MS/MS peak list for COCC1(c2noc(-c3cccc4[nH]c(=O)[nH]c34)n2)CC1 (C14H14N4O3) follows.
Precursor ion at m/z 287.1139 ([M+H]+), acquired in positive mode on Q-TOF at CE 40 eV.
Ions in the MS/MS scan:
Ion m/z	intensity	label
78.033	4
80.050	2
105.045	58	C6H5N2+
123.056	2	C6H7N2O+
133.040	46	C7H5N2O+
157.077	5
160.051	12
161.035	100
184.088	4
185.066	9
197.059	9
198.066	6
199.073	3
200.083	8
210.067	5
211.062	3	C11H7N4O+
212.078	17
213.087	6
227.092	3	C12H11N4O+
240.064	12
CCS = 160.4
